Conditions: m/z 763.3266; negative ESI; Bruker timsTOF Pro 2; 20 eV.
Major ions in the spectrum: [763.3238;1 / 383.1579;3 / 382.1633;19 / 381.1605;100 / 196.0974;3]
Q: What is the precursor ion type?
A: [2M-H]-
Q: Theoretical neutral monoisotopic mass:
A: 382.1675
Q: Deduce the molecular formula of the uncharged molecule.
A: C17H26N4O4S
Q: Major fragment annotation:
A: 381.1605 C17H25N4O4S-
Q: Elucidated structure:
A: CC(NC(=O)Nc1nnc(C2CCOCC2)s1)C1CC(C(=O)O)C1(C)C
